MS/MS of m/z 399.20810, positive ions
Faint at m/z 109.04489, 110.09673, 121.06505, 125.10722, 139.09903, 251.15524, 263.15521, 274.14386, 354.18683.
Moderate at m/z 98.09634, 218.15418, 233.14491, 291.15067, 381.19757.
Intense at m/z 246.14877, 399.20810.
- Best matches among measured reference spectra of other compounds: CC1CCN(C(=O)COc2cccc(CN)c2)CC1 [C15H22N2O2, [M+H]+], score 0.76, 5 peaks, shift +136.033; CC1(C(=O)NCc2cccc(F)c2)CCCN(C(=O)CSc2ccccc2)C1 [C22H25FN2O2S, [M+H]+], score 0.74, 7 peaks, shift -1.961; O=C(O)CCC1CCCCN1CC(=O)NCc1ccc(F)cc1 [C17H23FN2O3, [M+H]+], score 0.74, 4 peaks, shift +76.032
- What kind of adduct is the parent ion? [M+H]+
- How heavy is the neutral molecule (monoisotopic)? 398.2006
- Molecular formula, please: C23H27FN2O3
- Exercise: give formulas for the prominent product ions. 381.19757 C23H26FN2O2+, 291.15067 C16H20FN2O2+, 246.14877 C15H20NO2+, 233.14491 C14H18FN2+, 98.09634 C6H12N+
- Motif-indicating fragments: 109.04489 = fluorobenzyl
- Give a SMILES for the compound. Cc1cccc(OCC(=O)N2CCCC(C)(C(=O)NCc3cccc(F)c3)C2)c1
- What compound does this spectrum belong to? N-[(3-FLUOROPHENYL)METHYL]-3-METHYL-1-[2-(3-METHYLPHENOXY)ACETYL]PIPERIDINE-3-CARBOXAMIDE
- MS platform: Orbitrap ID-X
- Energy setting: NCE 20%
